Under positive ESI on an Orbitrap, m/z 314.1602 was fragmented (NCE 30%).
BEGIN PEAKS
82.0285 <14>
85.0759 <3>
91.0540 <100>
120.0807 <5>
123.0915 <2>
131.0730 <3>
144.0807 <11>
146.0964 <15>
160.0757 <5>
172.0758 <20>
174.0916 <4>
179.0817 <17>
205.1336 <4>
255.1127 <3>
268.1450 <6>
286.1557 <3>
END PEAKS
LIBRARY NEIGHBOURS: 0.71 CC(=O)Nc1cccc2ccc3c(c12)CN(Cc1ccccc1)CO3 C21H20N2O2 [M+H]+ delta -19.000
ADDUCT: [M+H]+
FORMULA: C16H19N5O2
GROUPS: amide; lactam; benzene ring
SMILES: Cn1cc(C(=O)NCC2CC(=O)N(Cc3ccccc3)C2)nn1
